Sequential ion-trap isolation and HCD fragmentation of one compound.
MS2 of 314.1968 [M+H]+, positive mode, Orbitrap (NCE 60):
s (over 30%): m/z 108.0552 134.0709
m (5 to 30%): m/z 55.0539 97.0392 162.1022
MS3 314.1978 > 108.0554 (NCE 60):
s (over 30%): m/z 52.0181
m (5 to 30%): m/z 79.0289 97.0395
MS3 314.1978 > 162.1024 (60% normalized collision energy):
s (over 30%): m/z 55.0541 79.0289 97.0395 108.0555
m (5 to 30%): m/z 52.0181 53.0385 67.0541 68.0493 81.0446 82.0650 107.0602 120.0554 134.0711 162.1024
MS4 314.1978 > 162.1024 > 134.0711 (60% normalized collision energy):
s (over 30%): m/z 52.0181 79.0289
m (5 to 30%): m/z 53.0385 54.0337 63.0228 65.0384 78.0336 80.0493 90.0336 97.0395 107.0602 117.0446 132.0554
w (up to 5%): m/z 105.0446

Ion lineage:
C17H24N5O+ -(C12H18N2O)-> C5H6N3+
C17H24N5O+ -(C8H12N2O)-> C9H12N3+ -(C2H4)-> C7H8N3+
formula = C17H23N5O
smiles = c1cncc(N2CCC(COc3ccc(C(C)(C)C)nn3)C2)n1
